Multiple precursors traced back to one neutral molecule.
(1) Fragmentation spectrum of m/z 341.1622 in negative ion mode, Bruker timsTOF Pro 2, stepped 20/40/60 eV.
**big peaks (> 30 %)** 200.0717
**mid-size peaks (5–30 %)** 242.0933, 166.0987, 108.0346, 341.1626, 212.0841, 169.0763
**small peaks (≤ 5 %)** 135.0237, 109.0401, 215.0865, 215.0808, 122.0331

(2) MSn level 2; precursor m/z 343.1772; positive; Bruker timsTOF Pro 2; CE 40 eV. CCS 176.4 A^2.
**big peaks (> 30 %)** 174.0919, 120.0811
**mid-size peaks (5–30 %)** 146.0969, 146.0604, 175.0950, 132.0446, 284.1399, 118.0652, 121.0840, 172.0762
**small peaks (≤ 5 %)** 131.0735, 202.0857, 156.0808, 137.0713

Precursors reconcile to 342.1695 from 341.1622 as [M-H]-; 342.1699 from 343.1772 as [M+H]+.
{"formula": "C18H22N4O3", "fragments": "from the [M+H]+ precursor, 174.0919 C11H12NO+; 146.0969 C10H12N+; 146.0604 C9H8NO+; 132.0446 C8H6NO+; 120.0811 C8H10N+", "smiles": "C1C(c2nc(C(C)(C)NC(C)=O)no2)CC(=O)N1c1ccc(C)cc1"}
